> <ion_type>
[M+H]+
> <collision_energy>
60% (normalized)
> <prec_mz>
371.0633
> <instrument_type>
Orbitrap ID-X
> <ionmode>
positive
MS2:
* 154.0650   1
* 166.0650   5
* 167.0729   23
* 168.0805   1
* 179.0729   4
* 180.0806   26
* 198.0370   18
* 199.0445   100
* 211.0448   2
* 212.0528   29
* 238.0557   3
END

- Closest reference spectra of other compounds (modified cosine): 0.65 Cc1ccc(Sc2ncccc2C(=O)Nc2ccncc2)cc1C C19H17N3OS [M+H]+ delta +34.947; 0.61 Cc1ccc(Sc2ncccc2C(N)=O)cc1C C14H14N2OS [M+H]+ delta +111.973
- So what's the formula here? C17H14N4O2S2
- Functional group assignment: amide, aniline nitrogen, thioether, benzene ring
- SMILES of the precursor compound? NC(=O)CSc1nnc(CN2c3ccccc3Sc3ccccc32)o1
